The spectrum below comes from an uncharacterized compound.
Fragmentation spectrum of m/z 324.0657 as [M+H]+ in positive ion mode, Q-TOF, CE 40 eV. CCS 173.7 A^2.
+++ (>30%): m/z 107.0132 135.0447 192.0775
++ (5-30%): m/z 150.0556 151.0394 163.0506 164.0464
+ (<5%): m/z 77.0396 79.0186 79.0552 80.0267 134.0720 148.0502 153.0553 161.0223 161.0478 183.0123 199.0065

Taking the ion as [M+H]+, the neutral mass is 324.0657 - 1.0073 = 323.0584 Da.
Elemental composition C13H13N3O5S (+2.6 ppm, RDBE 9), picked from 80 formulas within 10 ppm.
Given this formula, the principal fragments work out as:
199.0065 C8H7O4S+, loss of C5H7N3O
135.0447 C8H7O2+, loss of C5H7N3O3S
107.0132 C6H3O2+, loss of C7H11N3O3S
Possible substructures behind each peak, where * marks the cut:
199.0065 *S(=O)(=O)c1ccc2c(c1)OCCO2
135.0447 *c1ccc2c(c1)OCCO2
Hit: N-(5-cyclopropyl-1,2,4-oxadiazol-3-yl)-2,3-dihydro-1,4-benzodioxine-6-sulfonamide, C13H13N3O5S, O=S(=O)(Nc1noc(C2CC2)n1)c1ccc2c(c1)OCCO2
